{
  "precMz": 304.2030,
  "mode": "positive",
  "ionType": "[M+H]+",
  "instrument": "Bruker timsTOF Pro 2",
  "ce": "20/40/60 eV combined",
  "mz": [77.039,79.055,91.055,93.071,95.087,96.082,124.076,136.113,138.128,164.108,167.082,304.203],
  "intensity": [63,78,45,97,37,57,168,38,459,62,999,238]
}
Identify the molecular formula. C17H25N3O2. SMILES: Cc1nc(CCNC(=O)N2C3CCC2CC2(CC2)C3)c(C)o1.
